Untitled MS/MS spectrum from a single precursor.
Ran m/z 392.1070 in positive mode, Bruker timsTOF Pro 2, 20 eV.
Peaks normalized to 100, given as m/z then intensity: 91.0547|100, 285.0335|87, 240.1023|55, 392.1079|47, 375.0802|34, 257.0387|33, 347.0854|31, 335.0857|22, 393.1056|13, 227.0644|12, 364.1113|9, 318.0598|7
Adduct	[M+H]+
Neutral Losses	H3N (ammonia) to 375.0802, CO (carbon monoxide) to 364.1113
Formula	C21H17N3O3S
Smiles	o1nc(-c2ccsc2)nc1COc1cccc(C(=O)NCc2ccccc2)c1
